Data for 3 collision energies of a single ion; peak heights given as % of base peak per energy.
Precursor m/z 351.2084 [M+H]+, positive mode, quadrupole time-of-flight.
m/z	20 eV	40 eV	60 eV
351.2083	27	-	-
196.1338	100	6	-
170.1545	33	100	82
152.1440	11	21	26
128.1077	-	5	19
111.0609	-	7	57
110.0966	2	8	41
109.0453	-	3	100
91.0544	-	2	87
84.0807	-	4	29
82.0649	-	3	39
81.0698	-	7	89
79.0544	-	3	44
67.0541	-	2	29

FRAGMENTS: 170.1545 C10H20NO+; 152.1440 C10H18N+; 128.1077 C7H14NO+; 111.0609 C7H8F+; 110.0966 C7H12N+; 109.0453 C7H6F+; 91.0544 C7H7+; 84.0807 C5H10N+
FORMULA: C19H27FN2O3
SMILES: O=C(NCc1ccc(CO)c(F)c1)N1CCC(C2CCCCO2)CC1
